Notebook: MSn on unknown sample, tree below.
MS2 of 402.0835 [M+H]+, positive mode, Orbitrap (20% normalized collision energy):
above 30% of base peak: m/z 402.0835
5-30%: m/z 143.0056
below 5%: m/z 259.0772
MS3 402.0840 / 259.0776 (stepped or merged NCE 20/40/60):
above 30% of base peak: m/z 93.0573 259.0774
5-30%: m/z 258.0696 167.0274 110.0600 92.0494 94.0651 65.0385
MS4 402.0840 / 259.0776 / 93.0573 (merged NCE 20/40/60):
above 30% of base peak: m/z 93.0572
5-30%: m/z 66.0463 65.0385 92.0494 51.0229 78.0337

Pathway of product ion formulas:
C20H18ClFN3OS+, minus C7H5ClF gives C13H13N3OS+, minus C7H6N2OS gives C6H7N+
Molecular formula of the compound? C20H17ClFN3OS
Structure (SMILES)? O=c1nc(SCc2c(F)cccc2Cl)c2c(n1Cc1ccccn1)CCC2
